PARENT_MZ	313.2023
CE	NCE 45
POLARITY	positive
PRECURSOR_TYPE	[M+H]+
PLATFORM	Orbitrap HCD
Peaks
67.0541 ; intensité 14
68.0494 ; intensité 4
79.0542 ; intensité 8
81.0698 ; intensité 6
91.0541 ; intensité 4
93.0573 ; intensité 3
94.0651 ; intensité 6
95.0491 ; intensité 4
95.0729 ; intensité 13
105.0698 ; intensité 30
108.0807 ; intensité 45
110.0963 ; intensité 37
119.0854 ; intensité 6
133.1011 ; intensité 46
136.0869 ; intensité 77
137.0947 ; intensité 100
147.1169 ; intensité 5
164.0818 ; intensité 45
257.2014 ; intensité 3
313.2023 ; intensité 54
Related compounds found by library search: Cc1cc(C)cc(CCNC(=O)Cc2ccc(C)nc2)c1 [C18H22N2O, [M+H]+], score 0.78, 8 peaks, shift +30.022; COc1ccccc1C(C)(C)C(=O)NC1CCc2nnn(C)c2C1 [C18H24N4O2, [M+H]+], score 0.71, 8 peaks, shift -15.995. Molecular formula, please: C18H24N4O. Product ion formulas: 137.0947 C7H11N3+, 136.0869 C7H10N3+, 133.1011 C10H13+. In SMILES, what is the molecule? n1nc2c(n1C)C(C(=O)NCCc1ccc(CC)cc1)CCC2.
